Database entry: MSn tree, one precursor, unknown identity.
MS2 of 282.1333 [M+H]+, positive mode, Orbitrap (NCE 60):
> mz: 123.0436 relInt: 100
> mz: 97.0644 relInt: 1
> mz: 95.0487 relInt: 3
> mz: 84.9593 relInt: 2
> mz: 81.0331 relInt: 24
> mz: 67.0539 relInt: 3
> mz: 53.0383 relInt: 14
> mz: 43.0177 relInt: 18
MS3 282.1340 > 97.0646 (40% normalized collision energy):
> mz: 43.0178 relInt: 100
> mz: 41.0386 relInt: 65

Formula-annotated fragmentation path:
C14H20NO5+ -(C8H11NO4)-> C6H9O+
Formula	C14H19NO5
Smiles	Cc1cc(C(=O)NCC2(C(=O)O)CCOCC2)c(C)o1
